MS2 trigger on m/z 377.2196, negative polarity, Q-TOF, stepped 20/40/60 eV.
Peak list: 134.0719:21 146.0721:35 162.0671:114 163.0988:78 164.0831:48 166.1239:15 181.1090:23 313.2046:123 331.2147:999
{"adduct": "[M+HCOO]-", "fragments": "331.2147 C18H27N4O2-, 313.2046 C18H25N4O-, 164.0831 C8H10N3O-, 163.0988 C8H11N4-, 162.0671 C8H8N3O-, 146.0721 C8H8N3-", "formula": "C18H28N4O2", "groups": "amide; alcohol", "smiles": "OC1CC(c2nnc[nH]2)CC1CNC(=O)C=C1CCC(C)(C)CC1"}
